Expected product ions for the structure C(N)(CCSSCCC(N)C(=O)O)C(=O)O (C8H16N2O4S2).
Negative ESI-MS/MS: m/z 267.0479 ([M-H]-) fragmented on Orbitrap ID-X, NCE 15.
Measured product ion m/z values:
267.0468 274 C8H15N2O4S2-
134.0277 503 C4H8NO2S-
132.0119 999 C4H6NO2S-
114.9856 163 C4H3O2S-
72.0086 318 C2H2NO2-
